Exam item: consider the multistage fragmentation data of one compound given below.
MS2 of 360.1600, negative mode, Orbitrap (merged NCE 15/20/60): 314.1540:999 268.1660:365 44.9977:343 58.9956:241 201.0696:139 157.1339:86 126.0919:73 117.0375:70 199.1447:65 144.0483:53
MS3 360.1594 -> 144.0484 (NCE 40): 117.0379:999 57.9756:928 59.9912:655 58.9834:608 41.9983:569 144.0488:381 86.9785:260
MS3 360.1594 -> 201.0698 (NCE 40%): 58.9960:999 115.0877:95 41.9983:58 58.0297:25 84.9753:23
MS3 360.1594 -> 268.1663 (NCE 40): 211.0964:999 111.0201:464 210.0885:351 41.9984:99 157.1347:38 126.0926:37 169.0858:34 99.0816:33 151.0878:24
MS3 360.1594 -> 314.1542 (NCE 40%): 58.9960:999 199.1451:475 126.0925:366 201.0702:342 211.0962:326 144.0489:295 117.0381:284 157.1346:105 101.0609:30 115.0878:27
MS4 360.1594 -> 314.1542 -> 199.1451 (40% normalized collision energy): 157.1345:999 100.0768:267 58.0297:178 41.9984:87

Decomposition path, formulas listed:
C15H26N3O5S- -(C9H16N2O4)-> C6H10NOS-
C15H26N3O5S- -(C7H13NO3)-> C8H13N2O2S-
C15H26N3O5S- -(C2H4O2S)-> C13H22N3O3-
C15H26N3O5S- -(CH2O2)-> C14H24N3O3S- -(C4H5NOS)-> C10H19N2O2-
- Ionized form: [M+HCOO]-
- Formula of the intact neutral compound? C14H25N3O3S
- Output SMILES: CC(=O)NCCCNC(=O)C1CSCN1C(=O)C(C)(C)C
